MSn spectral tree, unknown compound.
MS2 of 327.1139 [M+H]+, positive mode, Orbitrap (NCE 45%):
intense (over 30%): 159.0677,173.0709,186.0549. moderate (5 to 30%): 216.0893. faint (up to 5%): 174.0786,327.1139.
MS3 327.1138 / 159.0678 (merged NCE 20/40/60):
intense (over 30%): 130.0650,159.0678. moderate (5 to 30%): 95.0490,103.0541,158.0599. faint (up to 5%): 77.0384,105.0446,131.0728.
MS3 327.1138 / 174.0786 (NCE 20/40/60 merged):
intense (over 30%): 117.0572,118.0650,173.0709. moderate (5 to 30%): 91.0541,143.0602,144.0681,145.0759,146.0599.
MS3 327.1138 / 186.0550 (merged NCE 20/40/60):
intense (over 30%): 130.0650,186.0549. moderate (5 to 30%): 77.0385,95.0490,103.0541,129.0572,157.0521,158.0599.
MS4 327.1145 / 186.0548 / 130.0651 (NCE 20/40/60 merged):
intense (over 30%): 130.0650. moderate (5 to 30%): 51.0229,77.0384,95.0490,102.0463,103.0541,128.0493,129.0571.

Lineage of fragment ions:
C18H16FN2O3+, minus C8H7FNO2 gives C10H9NO+
C18H16FN2O3+, minus C8H6FO2 gives C10H10N2O+
C18H16FN2O3+, minus C7H8FNO gives C11H8NO2+, minus C2O2 gives C9H8N+
FORMULA	C18H15FN2O3
SMILES	c1coc(-c2cc(CNC(=O)COc3ccc(F)cc3)ccn2)c1
